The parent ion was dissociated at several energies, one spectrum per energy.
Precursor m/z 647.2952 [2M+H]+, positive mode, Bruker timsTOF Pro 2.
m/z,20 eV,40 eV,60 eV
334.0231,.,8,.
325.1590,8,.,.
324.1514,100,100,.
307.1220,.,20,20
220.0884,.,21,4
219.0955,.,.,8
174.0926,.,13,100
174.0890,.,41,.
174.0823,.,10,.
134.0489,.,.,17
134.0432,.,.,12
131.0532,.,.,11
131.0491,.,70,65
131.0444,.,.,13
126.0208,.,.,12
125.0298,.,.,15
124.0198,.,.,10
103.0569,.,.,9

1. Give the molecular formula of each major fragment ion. 220.0884 C11H11FN3O+; 131.0491 C9H7O+
2. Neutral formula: C19H18FN3O
3. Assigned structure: N#Cc1cc(CN2CCNC(=O)CC2c2ccccc2)ccc1F
